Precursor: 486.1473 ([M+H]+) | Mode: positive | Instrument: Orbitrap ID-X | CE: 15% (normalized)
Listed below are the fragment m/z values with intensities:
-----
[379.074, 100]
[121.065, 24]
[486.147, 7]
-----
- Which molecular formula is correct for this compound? C27H23N3O4S
- Identify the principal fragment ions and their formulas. 379.074 C20H15N2O4S+, 121.065 C8H9O+
- Translate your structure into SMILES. C(=O)(CSc1nc2c(oc3ccccc32)c(=O)n1Cc1cccc(OC)c1)NCc1ccccc1
